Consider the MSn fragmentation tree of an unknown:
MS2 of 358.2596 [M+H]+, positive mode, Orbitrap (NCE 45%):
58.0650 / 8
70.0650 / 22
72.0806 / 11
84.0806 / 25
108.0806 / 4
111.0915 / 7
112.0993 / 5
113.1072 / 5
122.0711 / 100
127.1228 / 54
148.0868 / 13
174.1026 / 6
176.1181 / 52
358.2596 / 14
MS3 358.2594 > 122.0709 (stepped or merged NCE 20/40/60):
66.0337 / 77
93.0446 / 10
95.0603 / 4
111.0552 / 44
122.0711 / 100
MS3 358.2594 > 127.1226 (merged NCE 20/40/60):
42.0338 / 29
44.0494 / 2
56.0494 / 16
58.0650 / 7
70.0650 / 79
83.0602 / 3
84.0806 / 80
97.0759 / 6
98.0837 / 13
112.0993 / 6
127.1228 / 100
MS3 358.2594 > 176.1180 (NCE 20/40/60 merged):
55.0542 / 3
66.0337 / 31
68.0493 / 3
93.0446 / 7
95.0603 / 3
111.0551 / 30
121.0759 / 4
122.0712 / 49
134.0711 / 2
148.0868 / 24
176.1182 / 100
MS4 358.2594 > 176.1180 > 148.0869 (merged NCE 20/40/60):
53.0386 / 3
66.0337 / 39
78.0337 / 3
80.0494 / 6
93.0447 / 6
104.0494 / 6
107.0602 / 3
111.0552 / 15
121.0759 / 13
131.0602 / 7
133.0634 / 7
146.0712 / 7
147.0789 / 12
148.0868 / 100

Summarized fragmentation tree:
C20H32N5O+ -(C14H24N2O)-> C6H8N3+
C20H32N5O+ -(C13H17N3O)-> C7H15N2+
C20H32N5O+ -(C10H18N2O)-> C10H14N3+ -(C2H4)-> C8H10N3+
Which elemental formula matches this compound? C20H31N5O. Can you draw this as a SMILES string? CCN1CCN(CC#CCOC2CCN(c3cncc(C)n3)CC2)CC1.
